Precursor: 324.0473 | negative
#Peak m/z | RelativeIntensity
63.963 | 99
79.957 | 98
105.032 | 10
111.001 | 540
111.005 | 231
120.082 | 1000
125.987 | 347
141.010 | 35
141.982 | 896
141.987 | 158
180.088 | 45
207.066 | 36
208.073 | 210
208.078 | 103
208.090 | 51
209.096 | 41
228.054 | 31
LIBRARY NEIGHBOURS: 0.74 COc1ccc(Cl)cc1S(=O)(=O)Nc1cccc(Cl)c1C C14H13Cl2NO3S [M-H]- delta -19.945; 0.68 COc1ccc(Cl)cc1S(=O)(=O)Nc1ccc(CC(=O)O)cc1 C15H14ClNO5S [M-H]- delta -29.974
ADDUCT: [M-H]-
FORMULA: C15H16ClNO3S
FRAGMENTS: 141.010 C7H6ClO-, 125.987 C6H3ClO-, 120.082 C8H10N-, 111.001 C6H4Cl-, 79.957 O3S-, 63.963 O2S-
SMILES: COc1ccc(Cl)cc1S(=O)(=O)Nc1cccc(C)c1C
NAME: 5-chloro-N-(2,3-dimethylphenyl)-2-methoxybenzene-1-sulfonamide
INSTRUMENT: Bruker timsTOF Pro 2
COLLISION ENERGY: 60 eV
CCS: 170.3
